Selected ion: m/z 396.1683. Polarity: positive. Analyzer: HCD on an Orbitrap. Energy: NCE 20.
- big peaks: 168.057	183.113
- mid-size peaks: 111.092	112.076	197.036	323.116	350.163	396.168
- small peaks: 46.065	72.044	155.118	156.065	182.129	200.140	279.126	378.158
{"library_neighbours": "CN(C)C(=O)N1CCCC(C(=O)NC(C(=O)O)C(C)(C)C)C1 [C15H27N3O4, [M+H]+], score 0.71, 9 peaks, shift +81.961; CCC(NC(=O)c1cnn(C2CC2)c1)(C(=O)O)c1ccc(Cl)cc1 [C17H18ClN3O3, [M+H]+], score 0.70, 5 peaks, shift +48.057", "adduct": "[M+H]+", "candidate_formulas": "C19H26ClN3O4 (-0.4 ppm), C14H27Cl2N7O2 (+1.8 ppm), C18H18FN9O (-2.1 ppm), C13H27ClN7O3P (+2.2 ppm), C15H19F2N9O2 (-4.9 ppm); 51 CHNOPSFCl formulas within 5 ppm", "formula": "C19H26ClN3O4", "precursor_ion": "C19H27ClN3O4+", "neutral_losses": "CH2O2 (formic acid (or H2O + CO)) to 350.163", "smiles": "C1CC(C(=O)NC(CC)(C(=O)O)c2ccc(Cl)cc2)CCN1C(=O)N(C)C"}
